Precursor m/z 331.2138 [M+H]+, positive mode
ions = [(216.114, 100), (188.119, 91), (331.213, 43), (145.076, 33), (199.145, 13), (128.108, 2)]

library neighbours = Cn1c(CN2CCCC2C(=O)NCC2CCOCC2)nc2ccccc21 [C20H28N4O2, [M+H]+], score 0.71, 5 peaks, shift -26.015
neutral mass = 330.2056
formula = C18H26N4O2
precursor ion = C18H27N4O2+
smiles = CC1CN(C(=O)CN(C)Cc2nc3ccccc3n2C)CC(C)O1
instrument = Bruker timsTOF Pro 2
collision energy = 20 eV
ccs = 185.5
